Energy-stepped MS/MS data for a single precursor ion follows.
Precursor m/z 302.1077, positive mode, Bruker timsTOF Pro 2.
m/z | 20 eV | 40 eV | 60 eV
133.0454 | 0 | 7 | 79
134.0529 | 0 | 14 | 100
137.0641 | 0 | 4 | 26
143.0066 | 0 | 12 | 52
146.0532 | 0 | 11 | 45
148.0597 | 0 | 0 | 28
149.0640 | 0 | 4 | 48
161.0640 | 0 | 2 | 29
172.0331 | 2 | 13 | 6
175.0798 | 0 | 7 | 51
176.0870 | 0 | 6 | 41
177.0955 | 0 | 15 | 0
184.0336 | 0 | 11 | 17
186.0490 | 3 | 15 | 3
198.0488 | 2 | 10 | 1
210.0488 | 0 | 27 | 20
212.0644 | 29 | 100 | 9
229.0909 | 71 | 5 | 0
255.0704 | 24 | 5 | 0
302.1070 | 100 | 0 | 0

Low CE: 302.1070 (C13H18ClFN3O2+) most intense. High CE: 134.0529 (C9H7F+) most intense.
Question: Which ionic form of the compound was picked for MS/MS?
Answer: [M+H]+
Question: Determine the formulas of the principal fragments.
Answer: 255.0704 C12H13ClFN2O+, 229.0909 C11H15ClFN2+, 212.0644 C11H12ClFN+, 210.0488 C11H10ClFN+, 186.0490 C9H10ClFN+, 184.0336 C9H8ClFN+, 177.0955 C11H12FN+, 176.0870 C11H11FN+
Question: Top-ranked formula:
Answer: C13H17ClFN3O2
Question: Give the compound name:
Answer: 1-[2-(4-chloro-3-fluorophenyl)-1-methylpyrrolidin-3-yl]-3-methoxyurea
Question: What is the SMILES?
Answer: CONC(=O)NC1CCN(C)C1c1ccc(Cl)c(F)c1
